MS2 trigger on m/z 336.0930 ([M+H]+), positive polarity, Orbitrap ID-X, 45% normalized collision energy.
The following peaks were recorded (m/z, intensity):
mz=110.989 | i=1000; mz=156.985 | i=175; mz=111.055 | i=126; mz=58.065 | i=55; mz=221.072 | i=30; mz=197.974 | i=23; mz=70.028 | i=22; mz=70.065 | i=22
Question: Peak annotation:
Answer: 110.989 C5H3OS+; 58.065 C3H8N+
Question: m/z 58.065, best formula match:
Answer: C3H8N+
Question: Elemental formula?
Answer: C16H18ClN3OS
Question: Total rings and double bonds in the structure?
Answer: 9
Question: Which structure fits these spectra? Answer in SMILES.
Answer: CN1CCN(c2c(Cl)cccc2NC(=O)c2cccs2)CC1
